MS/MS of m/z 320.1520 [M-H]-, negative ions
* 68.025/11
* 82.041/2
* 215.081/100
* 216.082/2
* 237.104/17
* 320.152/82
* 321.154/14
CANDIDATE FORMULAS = C18H19N5O (+1.0 ppm), C10H23F4N5S (-5.5 ppm), C10H20FN7O4 (+10.0 ppm); 28 CHNOPSFCl formulas within 10 ppm
FORMULA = C18H19N5O
FRAGMENTS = 237.104 C15H13N2O-; 215.081 C10H9N5O-; 68.025 C2H2N3-
GROUPS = amide; benzene ring; pyridine
SMILES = Cc1ccc(CC(NC(=O)Cn2cncn2)c2ccccn2)cc1
INSTRUMENT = Bruker timsTOF Pro 2
COLLISION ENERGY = 20 eV
CCS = 179.6
